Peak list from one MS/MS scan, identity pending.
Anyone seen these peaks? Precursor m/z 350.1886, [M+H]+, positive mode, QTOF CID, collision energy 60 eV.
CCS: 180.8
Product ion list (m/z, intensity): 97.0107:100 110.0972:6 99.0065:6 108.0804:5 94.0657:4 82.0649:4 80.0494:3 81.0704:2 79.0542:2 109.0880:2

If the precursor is [M+H]+, then M = 350.1886 - 1.0073 = 349.1813 Da.
Mass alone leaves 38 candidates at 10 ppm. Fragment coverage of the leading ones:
C15H25F2N3O4 0.0 ppm, 100%
C18H27N3O2S -3.1 ppm, 100%
C16H26F3N3S +3.9 ppm, 100%
C11H21F2N9O2 +7.7 ppm, 100%
C13H27N5O4S +8.4 ppm, 100%
Coverage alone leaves C18H27N3O2S and C15H25F2N3O4 tied. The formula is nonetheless C18H27N3O2S (-3.1 ppm, RDBE 7).
Consistent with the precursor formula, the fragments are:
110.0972 C7H12N+, loss of C11H16N2O2S
108.0804 C7H10N+, loss of C11H18N2O2S
97.0107 C5H5S+, loss of C13H23N3O2
94.0657 C6H8N+, loss of C12H20N2O2S
82.0649 C5H8N+, loss of C13H20N2O2S
Fragment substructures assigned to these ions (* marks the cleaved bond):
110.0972 *C1CC12CCNCC2
108.0804 *C1CC12CCNCC2
97.0107 *Cc1ccsc1
94.0657 *CC1(*)CCNCC1
Structure: O=C(CN(Cc1ccsc1)C1CC12CCNCC2)N1CCOCC1 (C18H27N3O2S).
Exact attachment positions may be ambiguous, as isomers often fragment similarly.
